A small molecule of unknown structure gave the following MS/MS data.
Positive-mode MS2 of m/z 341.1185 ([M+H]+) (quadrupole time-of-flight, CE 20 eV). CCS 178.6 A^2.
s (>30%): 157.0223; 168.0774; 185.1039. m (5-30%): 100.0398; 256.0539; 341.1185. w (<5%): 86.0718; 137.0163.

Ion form [M+H]+; neutral M computed as 341.1185 - 1.0073 = 340.1112.
Elemental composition C15H18ClFN4O2 (+2.9 ppm, RDBE 8), picked from 81 formulas within 10 ppm.
Given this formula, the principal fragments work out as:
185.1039 C7H13N4O2+, loss of C8H6ClF
168.0774 C7H10N3O2+, loss of C8H9ClFN
157.0223 C8H7ClF+, loss of C7H12N4O2
Fragmentation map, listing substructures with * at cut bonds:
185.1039 *NC(=O)CCc1nc(N(C)C)no1
168.0774 *C(=O)CCc1nc(N(C)C)no1
157.0223 *C(C)c1ccc(F)cc1Cl
It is N-[(1R)-1-(2-chloro-4-fluorophenyl)ethyl]-3-[3-(dimethylamino)-1,2,4-oxadiazol-5-yl]propanamide, C15H18ClFN4O2; SMILES string CC(NC(=O)CCc1nc(N(C)C)no1)c1ccc(F)cc1Cl.
